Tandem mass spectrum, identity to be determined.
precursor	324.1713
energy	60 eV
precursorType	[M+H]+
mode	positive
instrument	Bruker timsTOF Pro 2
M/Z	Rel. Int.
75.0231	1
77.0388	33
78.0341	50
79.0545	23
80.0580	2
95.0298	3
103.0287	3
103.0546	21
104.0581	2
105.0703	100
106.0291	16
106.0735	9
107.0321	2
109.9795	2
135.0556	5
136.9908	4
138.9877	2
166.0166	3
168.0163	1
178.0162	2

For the [M+H]+ case the neutral comes to 324.1713 - 1.0073 = 323.1640 Da.
formula_candidates=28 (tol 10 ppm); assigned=C19H21N3O2; error=+2.0 ppm; rdbe=11
Fragment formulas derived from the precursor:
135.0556 C7H7N2O+, loss of C12H15NO
106.0291 C6H4NO+, loss of C13H18N2O
105.0703 C8H9+, loss of C11H13N3O2
103.0546 C8H7+, loss of C11H15N3O2
79.0545 C6H7+, loss of C13H15N3O2
78.0341 C5H4N+, loss of C14H18N2O2
77.0388 C6H5+, loss of C13H17N3O2; phenyl
Cleavage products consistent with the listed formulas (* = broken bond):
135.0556 *CNC(=O)c1ccccn1
106.0291 *C(=O)c1ccccn1
105.0703 *Cc1cccc(C)c1
103.0546 *Cc1cccc(C)c1
Result: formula C19H21N3O2, SMILES Cc1cccc(CN(C(=O)CNC(=O)c2ccccn2)C2CC2)c1
